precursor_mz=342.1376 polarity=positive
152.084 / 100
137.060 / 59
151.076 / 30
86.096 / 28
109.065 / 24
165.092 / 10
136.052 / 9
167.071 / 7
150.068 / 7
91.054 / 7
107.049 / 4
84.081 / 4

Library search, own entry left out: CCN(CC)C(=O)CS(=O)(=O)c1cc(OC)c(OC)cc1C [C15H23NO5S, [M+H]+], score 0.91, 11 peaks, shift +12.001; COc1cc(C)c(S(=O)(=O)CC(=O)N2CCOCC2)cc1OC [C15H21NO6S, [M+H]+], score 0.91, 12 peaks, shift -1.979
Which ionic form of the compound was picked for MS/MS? [M+H]+
Formula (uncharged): C16H23NO5S
Precursor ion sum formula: C16H24NO5S+
Enter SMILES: COc1cc(C)c(S(=O)(=O)CC(=O)N(CC)C2CC2)cc1OC
Instrument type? Bruker timsTOF Pro 2
CE: 40 eV
Collision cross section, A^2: 178.7
